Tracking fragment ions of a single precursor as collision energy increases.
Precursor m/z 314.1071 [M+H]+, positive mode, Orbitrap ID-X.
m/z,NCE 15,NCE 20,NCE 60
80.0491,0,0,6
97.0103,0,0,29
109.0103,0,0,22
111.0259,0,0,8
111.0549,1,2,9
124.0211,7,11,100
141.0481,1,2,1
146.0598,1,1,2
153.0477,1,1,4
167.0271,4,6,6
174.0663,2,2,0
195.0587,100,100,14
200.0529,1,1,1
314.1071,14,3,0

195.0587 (C9H11N2OS+) is most intense at low collision energy but is overtaken by 124.0211 (C6H6NS+) at high collision energy.
1. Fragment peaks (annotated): 195.0587 C9H11N2OS+; 124.0211 C6H6NS+; 109.0103 C6H5S+
2. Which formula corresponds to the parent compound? C15H15N5OS
3. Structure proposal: CC(=NNC(=O)CCn1nnc2ccccc21)c1cccs1
